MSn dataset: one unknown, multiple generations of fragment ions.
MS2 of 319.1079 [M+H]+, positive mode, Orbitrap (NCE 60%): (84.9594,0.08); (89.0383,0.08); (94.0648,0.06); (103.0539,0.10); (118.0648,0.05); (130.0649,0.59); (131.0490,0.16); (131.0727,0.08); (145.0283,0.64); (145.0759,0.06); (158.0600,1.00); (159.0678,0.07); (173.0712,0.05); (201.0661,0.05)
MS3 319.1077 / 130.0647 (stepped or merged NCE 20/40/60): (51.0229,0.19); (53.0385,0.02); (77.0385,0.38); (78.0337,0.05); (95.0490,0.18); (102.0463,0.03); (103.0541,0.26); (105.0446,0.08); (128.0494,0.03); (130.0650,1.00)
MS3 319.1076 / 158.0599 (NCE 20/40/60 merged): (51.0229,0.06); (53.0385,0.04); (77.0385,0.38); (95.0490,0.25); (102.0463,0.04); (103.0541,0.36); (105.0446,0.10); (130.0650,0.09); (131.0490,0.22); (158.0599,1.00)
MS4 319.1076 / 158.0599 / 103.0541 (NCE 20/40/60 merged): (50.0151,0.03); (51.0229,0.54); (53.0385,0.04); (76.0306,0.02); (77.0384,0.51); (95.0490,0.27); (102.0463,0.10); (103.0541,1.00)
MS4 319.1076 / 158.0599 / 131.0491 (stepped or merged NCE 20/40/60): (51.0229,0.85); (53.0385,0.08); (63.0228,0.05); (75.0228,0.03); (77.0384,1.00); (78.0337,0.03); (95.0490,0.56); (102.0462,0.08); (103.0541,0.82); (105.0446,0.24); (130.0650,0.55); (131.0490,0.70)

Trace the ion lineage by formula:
C19H15N2O3+, minus C10H7NO3 gives C9H8N+
C19H15N2O3+, minus C9H7NO2 gives C10H8NO+, minus C2HNO gives C8H7+
C19H15N2O3+, minus C9H7NO2 gives C10H8NO+, minus CHN gives C9H7O+
Formula: C19H14N2O3
Smiles: O=C(NCc1ccc(-c2ccco2)nc1)c1cc2ccccc2o1
